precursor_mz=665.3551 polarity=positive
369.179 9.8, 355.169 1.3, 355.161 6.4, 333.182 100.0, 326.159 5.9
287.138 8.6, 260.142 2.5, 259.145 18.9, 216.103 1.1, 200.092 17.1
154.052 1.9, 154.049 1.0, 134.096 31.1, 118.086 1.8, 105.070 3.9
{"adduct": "[2M+H]+", "formula": "C18H24N2O4", "fragments": "333.182 C18H25N2O4+; 259.145 C15H19N2O2+; 134.096 C9H12N+", "rdbe": "8", "smiles": "CC(NC(=O)C1CC(=O)N(CCc2ccccc2)C1)C(=O)OCC", "instrument": "Bruker timsTOF Pro 2", "collision_energy": "40 eV", "ccs": "257.6"}
